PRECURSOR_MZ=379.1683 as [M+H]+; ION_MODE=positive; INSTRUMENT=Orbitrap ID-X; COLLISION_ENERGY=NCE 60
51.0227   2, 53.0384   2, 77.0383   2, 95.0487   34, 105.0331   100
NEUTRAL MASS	378.1613
FORMULA	C19H26N2O4S
DIAGNOSTIC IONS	105.0331 = benzoyl
SMILES	O=C(CS(=O)(=O)C1CCCC1)N1CCCN(C(=O)c2ccccc2)CC1
